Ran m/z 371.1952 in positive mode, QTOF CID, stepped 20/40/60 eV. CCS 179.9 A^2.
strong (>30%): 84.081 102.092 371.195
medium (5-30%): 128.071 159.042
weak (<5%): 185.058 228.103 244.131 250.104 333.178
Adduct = [M+H]+
Formula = C19H25F3N2O2
Smiles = O=C(NCC1(c2cccc(C(F)(F)F)c2)CCCC1)N1CCCC(O)C1
